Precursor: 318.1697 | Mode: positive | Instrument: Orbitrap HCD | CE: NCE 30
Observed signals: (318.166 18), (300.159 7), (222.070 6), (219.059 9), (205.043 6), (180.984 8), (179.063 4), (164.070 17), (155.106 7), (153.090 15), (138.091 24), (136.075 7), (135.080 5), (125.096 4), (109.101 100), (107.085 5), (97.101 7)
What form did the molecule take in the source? [M+H]+. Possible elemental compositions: C18H23NO4 (-0.9 ppm), C9H25FN5O4P (-1.2 ppm), C13H26F3NO2S (-3.8 ppm); 16 CHNOPSFCl formulas within 5 ppm. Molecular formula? C18H23NO4. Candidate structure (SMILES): COc1ccc(C)cc1NC(=O)C12CCC(C)(C(=O)O1)C2(C)C.
